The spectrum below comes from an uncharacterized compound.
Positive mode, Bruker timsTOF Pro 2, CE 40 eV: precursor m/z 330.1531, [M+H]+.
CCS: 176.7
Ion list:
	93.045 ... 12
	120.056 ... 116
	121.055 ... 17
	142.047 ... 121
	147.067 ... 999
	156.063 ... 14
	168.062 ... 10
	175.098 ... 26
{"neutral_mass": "329.1452", "precursor_ion": "C17H18F2N5+", "fragments": "147.067 C7H7N4+; 142.047 C7H6F2N+; 120.056 C6H6N3+", "formula": "C17H17F2N5", "groups": "aniline nitrogen, nitrile, benzene ring, aryl fluoride", "name": "5-[4-(2,4-difluorophenyl)-7-methyl-1,4-diazepan-1-yl]pyrazine-2-carbonitrile", "smiles": "CC1CCN(c2ccc(F)cc2F)CCN1c1cnc(C#N)cn1"}
